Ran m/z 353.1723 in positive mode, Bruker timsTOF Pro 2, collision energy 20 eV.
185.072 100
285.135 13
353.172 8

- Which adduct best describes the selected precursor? [M+H]+
- Formulas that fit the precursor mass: C20H23F3O2 (0.0 ppm), C18H20N6O2 (+0.7 ppm), C14H28N2O6S (-5.1 ppm), C15H26F2N2O3S (+5.1 ppm); 59 CHNOPSFCl formulas within 10 ppm
- Suggest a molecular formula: C18H20N6O2
- Connectivity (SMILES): COC1CN(C(=O)c2ccccc2Cn2cccn2)CC1c1c[nH]nn1
